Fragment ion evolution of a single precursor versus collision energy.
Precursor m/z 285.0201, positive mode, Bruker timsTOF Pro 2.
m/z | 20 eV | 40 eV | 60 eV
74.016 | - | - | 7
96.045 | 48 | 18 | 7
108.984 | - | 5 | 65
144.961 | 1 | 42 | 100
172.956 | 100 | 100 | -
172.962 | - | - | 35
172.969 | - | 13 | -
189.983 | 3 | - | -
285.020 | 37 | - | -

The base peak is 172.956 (C7H3Cl2O+) when the collision energy is low and 144.961 (C6H3Cl2+) when it is high.
ADDUCT: [M+H]+
FRAGMENTS: 172.956 C7H3Cl2O+, 144.961 C6H3Cl2+, 108.984 C6H2Cl+, 96.045 C5H6NO+
FORMULA: C12H10Cl2N2O2
SMILES: Cc1cnc(CNC(=O)c2cc(Cl)ccc2Cl)o1
